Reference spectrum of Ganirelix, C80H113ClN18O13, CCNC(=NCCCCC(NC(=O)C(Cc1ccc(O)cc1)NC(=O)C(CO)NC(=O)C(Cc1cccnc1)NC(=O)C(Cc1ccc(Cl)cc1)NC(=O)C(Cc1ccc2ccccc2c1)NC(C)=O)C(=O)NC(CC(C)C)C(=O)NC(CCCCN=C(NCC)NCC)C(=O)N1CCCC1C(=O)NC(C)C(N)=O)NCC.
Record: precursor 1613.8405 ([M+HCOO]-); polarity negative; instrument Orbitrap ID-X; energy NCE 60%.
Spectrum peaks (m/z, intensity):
large:
69.0457 [C3H5N2-] 166.0989 [C8H12N3O-] 184.1095 [C8H14N3O2-]
medium:
119.0503 144.1143
